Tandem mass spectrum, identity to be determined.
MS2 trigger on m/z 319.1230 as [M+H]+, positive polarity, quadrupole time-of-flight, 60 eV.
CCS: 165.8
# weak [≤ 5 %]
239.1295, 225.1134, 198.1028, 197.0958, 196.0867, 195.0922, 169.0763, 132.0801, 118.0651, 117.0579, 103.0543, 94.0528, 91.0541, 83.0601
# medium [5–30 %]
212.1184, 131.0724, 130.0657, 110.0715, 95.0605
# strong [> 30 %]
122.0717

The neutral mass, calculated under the [M+H]+ assumption, is 319.1230 - 1.0073 = 318.1157 Da.
59 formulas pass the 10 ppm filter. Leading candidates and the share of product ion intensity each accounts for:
C15H18N4O2S +2.1 ppm, 100%
C10H13F3N8O -2.3 ppm, 100%
C13H23N2O3PS -3.1 ppm, 100%
C13H20FN2O4P +3.9 ppm, 100%
C17H19ClN2O2 +7.0 ppm, 100%
C15H18N4O2S and C10H13F3N8O explain the fragments about equally well. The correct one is C15H18N4O2S (+2.1 ppm, RDBE 9).
Peak-by-peak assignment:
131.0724 C9H9N+, loss of C6H10N3O2S
130.0657 C9H8N+, loss of C6H11N3O2S
122.0717 C6H8N3+, loss of C9H11NO2S
110.0715 C5H8N3+, loss of C10H11NO2S
95.0605 C5H7N2+, loss of C10H12N2O2S
Explained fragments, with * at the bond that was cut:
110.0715 *N(*)c1cc(C)ncn1
95.0605 *c1cc(C)ncn1
It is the C15H18N4O2S compound drawn as C1c2ccccc2N(S(C)(=O)=O)CCN1c1cc(C)ncn1.
